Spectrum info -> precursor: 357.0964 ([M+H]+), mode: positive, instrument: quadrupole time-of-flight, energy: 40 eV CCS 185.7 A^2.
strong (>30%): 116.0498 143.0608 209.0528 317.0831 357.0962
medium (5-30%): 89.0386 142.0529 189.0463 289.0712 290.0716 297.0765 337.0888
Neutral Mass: 356.0885
Precursor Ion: C18H12F3N4O+
Neutral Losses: FH (hydrogen fluoride) to 337.0888
Formula: C18H11F3N4O
Name: 4-[4-(1H-pyrazol-1-yl)phenoxy]-2-(trifluoromethyl)quinazoline
Smiles: FC(F)(F)c1nc(Oc2ccc(-n3cccn3)cc2)c2ccccc2n1
